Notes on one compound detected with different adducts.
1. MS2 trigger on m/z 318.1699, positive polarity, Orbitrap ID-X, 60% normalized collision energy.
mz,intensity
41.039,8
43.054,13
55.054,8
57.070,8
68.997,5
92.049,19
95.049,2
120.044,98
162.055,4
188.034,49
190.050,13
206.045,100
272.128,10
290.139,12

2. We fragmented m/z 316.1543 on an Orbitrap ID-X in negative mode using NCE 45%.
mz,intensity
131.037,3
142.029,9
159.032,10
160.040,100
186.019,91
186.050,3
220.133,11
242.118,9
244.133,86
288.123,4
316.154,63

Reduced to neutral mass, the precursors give 317.1626 from 318.1699 as [M+H]+, 317.1616 from 316.1543 as [M-H]-.
formula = C18H23NO4
fragments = from the [M-H]- precursor, 244.133 C15H18NO2-; 186.019 C10H4NO3-; 160.040 C9H6NO2-; 159.032 C9H5NO2-; 142.029 C9H4NO-
smiles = CCCCCCn1c(=O)c(C(=O)OCC)c(O)c2ccccc21
